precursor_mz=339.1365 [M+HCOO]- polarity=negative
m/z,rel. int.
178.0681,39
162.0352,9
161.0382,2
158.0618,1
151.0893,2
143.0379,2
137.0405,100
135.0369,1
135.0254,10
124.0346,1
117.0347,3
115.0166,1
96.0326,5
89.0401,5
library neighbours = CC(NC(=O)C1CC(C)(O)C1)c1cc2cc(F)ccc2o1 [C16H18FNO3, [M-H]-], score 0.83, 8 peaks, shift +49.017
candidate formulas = C15H19FN2O3 (+1.1 ppm), C10H19F5N2O2 (+5.5 ppm), C15H22ClF3 (+7.1 ppm), C13H18F4N2O (+9.4 ppm); 25 CHNOPSFCl formulas within 10 ppm
formula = C15H19FN2O3
precursor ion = C16H20FN2O5-
smiles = CCC(CO)NC(=O)NC(C)c1cc2cccc(F)c2o1
name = 1-[1-(7-fluoro-1-benzofuran-2-yl)ethyl]-3-[(2R)-1-hydroxybutan-2-yl]urea
instrument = Bruker timsTOF Pro 2
collision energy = 60 eV
ccs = 183.0
